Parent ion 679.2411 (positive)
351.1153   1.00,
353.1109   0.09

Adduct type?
[2M+Na]+
Calculate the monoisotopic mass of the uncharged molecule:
328.1257
Neutral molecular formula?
C15H21FN2O3S
MS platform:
Bruker timsTOF Pro 2
Energy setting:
40 eV
Collision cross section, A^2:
257.9
